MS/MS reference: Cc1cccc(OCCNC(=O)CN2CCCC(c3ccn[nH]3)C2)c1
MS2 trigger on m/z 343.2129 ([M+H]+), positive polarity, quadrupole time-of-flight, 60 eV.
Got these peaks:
mass/charge,abundance,assignment
81.045,0.549,C4H5N2+
82.065,0.220,C5H8N+
94.065,0.160,C6H8N+
95.061,0.191,C5H7N2+
107.061,0.118,C6H7N2+
121.076,1.000,C7H9N2+
135.092,0.324,C8H11N2+
164.119,0.674,C9H14N3+
CCS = 185.9
